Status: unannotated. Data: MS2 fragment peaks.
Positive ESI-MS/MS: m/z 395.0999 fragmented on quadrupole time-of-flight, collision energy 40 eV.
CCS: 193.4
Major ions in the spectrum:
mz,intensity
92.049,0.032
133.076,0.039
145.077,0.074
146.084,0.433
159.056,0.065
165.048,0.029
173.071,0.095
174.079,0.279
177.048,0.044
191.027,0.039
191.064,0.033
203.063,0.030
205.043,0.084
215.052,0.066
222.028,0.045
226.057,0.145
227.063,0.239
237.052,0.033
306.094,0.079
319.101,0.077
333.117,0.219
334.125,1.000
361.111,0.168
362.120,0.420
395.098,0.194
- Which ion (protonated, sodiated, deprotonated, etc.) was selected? [M+H]+
- Molecular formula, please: C20H18N4OS2
- Connectivity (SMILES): c1(=O)cc(CSc2ncnc3sc4c(c23)CCCC4)nc2ccc(C)cn12
